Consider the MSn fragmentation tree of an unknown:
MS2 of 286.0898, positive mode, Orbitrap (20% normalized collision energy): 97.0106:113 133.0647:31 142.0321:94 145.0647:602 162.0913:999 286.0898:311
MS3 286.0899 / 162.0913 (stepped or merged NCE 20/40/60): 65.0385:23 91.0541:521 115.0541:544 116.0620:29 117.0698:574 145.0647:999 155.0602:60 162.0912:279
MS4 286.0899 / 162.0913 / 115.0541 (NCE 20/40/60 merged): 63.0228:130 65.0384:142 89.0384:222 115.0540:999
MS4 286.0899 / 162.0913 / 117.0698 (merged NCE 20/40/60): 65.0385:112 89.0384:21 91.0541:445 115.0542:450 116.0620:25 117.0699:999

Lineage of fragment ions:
C16H16NO2S+, minus C6H4OS gives C10H12NO+, minus CH5NO gives C9H7+
C16H16NO2S+, minus C6H4OS gives C10H12NO+, minus CH3NO gives C9H9+
Question: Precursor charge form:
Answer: [M+H-H2O]+
Question: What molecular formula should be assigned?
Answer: C16H17NO3S
Question: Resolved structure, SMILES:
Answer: O=C(Cc1cccs1)NCC1(O)CCOc2ccccc21
